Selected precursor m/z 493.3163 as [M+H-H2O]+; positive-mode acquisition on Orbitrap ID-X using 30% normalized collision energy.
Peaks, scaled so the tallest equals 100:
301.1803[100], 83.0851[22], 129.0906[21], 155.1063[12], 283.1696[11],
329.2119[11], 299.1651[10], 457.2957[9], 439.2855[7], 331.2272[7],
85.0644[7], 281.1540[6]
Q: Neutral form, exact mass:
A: 510.3193
Q: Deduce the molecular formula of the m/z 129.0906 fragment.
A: C7H13O2+
Q: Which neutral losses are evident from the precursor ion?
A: H4O2 (two waters) to 457.2957
Q: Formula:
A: C28H46O8
Q: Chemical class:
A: Bile acids, alcohols and derivatives
Q: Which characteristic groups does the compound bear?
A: ketone; alcohol; steroid-type tetracycle
Q: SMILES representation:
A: CC(CC(O)C(C)(O)C1CCC2(O)C3=CC(=O)C4CC(O)C(O)CC4(C)C3CCC12C)C(C)(O)CO
